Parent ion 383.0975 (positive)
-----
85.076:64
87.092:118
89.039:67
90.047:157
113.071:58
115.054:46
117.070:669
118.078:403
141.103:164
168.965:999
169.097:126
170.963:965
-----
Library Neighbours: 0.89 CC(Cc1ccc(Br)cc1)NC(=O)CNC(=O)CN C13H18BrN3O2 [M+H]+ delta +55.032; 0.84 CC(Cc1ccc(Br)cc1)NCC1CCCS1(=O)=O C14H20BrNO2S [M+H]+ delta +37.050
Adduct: [M+H]+
Neutral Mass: 382.0892
Formula: C17H23BrN2O3
Fragments: 169.097 C8H13N2O2+; 168.965 C7H6Br+; 141.103 C7H13N2O+; 118.078 C9H10+; 117.070 C9H9+; 113.071 C5H9N2O+; 87.092 C4H11N2+; 85.076 C4H9N2+
Smiles: CCC(c1ccc(Br)cc1)N1CCN(C(=O)CCC(=O)O)CC1
Instrument: Bruker timsTOF Pro 2
Collision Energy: 60 eV
Ccs: 181.0
